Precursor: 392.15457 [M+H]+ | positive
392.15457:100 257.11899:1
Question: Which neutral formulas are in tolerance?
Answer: C10H26FN7O4S2 (+0.3 ppm), C13H23ClFN9S (+0.8 ppm), C18H22FN5O2S (-1.4 ppm); 55 CHNOPSFCl formulas within 5 ppm
Question: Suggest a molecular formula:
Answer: C18H22FN5O2S
Question: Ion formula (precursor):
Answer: C18H23FN5O2S+
Question: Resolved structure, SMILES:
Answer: O=S(=O)(N1CCCC1)N1CCN(c2ncnc(-c3ccccc3)c2F)CC1
Question: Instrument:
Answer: Orbitrap ID-X
Question: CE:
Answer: NCE 20%
